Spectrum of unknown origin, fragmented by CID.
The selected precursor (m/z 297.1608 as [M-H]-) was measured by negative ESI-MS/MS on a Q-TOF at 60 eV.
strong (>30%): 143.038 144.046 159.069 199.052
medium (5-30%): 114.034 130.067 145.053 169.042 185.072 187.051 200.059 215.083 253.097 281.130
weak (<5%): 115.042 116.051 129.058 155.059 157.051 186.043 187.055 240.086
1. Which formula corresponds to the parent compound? C18H22N2O2
2. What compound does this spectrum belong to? N-({[1,1'-bi(cyclopropane)]-1-yl}methyl)-3,3-dimethyl-2-oxo-2,3-dihydro-1H-indole-6-carboxamide
3. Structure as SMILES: CC1(C)C(=O)Nc2cc(C(=O)NCC3(C4CC4)CC3)ccc21
